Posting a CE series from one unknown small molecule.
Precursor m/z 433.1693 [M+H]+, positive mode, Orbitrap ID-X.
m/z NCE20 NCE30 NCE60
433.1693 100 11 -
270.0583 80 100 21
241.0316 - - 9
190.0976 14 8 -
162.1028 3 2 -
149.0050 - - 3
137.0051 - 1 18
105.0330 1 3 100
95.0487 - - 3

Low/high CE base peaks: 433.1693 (C24H25N4O2S+) / 105.0330 (C7H5O+).
Question: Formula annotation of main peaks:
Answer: 270.0583 C15H12NO2S+, 190.0976 C10H12N3O+, 137.0051 C7H5OS+, 105.0330 C7H5O+
Question: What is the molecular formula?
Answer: C24H24N4O2S
Question: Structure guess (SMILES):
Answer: O=C(c1ccccc1)N1CCc2sc(C(=O)N3CCN(c4ccccn4)CC3)cc2C1
Question: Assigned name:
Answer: 1-{5-BENZOYL-4H,5H,6H,7H-THIENO[3,2-C]PYRIDINE-2-CARBONYL}-4-(PYRIDIN-2-YL)PIPERAZINE
